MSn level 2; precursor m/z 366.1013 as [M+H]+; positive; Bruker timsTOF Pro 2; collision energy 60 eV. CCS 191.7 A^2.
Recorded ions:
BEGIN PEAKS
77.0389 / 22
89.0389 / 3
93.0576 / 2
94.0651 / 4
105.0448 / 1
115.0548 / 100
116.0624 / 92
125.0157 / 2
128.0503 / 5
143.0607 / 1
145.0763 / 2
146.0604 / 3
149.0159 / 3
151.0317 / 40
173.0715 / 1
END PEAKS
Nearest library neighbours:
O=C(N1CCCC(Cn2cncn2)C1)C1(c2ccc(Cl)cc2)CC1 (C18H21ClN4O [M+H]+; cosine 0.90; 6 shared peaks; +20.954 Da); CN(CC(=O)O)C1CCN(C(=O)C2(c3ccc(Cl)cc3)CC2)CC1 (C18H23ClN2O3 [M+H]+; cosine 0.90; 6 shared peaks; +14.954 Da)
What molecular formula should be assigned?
C20H16ClN3O2
Anyone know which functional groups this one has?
amide; benzene ring; aryl chloride
Structure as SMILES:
O=C(NC1CCc2c(Cl)cccc21)c1ccc(=O)n(-c2ccccc2)n1
